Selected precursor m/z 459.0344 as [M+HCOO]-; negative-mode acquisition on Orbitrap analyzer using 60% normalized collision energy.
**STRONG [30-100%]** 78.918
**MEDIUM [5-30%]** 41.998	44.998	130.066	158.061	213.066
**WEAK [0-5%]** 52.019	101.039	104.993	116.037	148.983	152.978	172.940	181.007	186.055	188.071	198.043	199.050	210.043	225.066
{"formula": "C20H16BrFN2O2", "smiles": "Cn1cc(C(=O)NC2CC2c2ccc(Br)c(F)c2)c2ccccc2c1=O"}
